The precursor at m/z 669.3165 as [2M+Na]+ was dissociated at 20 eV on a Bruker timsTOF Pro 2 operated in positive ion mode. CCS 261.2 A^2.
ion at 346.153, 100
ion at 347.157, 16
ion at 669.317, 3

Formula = C19H21N3O2
